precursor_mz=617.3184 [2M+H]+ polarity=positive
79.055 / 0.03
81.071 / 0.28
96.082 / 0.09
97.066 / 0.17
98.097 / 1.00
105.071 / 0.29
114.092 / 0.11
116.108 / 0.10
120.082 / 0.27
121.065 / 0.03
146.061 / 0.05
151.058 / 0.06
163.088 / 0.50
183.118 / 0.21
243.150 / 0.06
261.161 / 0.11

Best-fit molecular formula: C16H24N2O2S
Annotated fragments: 163.088 C9H11N2O+, 120.082 C8H10N+, 105.071 C8H9+, 98.097 C6H12N+, 81.071 C6H9+
Molecule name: 3-({3-[(methylsulfanyl)methyl]phenyl}methyl)-1-[(1r,4r)-4-hydroxycyclohexyl]urea
SMILES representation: CSCc1cccc(CNC(=O)NC2CCC(O)CC2)c1
MS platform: Bruker timsTOF Pro 2
Energy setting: 60 eV
CCS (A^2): 252.2
